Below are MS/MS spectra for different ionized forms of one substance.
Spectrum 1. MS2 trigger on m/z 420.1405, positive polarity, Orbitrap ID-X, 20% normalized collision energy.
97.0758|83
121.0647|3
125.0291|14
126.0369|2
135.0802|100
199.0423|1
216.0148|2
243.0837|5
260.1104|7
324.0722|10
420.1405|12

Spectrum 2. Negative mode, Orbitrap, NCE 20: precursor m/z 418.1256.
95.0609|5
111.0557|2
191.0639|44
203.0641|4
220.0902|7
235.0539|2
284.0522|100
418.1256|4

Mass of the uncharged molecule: 419.1332 from 420.1405 as [M+H]+, 419.1329 from 418.1256 as [M-H]-.
1. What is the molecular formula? C20H25N3O3S2
2. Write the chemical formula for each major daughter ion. from the [M+H]+ precursor, 324.0722 C15H18NO3S2+, 135.0802 C9H11O+, 125.0291 C6H7NS+, 97.0758 C5H9N2+
3. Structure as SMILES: COc1ccc(CCS(=O)(=O)NCC(c2ccsc2)n2nc(C)cc2C)cc1
